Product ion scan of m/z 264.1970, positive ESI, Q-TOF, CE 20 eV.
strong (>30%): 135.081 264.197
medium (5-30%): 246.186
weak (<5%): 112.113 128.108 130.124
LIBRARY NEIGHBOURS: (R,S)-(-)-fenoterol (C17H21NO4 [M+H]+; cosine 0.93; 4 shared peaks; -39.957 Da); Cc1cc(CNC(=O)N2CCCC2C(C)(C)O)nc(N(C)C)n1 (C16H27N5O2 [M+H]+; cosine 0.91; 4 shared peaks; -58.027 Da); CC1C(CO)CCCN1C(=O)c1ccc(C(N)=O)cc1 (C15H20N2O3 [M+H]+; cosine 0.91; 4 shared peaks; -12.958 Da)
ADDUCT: [M+H]+
NEUTRAL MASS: 263.1885
CANDIDATE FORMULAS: C13H26FNO3 (+0.2 ppm), C9H25N7S (+1.9 ppm), C16H25NO2 (+4.5 ppm), C11H23F2N5 (-9.2 ppm); 6 CHNOPSFCl formulas within 10 ppm
FORMULA: C16H25NO2
NEUTRAL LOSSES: H2O (water) to 246.186
GROUPS: alcohol, methoxy, tertiary amine, benzene ring, piperidine
SMILES: CCC1(O)CCN(Cc2ccc(C)c(OC)c2)CC1
NAME: 4-ethyl-1-[(3-methoxy-4-methylphenyl)methyl]piperidin-4-ol
